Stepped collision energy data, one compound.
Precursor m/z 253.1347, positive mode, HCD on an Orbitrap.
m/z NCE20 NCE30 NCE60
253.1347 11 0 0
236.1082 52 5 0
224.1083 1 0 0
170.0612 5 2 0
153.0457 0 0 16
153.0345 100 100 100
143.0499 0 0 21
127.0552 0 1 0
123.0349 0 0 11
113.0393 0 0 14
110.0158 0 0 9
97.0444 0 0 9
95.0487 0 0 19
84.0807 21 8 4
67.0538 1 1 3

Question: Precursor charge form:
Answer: [M+H]+
Question: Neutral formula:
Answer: C13H17FN2O2
Question: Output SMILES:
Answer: COc1ccc(C(=O)NCC2(CN)CC2)cc1F
